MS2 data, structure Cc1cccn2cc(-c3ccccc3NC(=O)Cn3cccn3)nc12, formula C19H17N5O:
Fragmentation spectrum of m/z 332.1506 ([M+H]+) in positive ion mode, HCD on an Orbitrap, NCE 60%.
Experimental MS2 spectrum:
large [> 30 %]: m/z 81.0445 [C4H5N2+] 106.0649 [C7H8N+] 224.1184 [C14H14N3+] 246.1028 [C16H12N3+]
medium [5–30 %]: m/z 54.0337 109.0394 [C5H5N2O+] 110.0598 118.0649 [C8H8N+] 234.1029 [C15H12N3+] 236.1184 [C15H14N3+] 250.0976 [C15H12N3O+] 264.1134 [C16H14N3O+]
small [≤ 5 %]: m/z 92.0493 [C6H6N+] 117.0571 [C8H7N+] 119.0602 [C7H7N2+] 219.0921
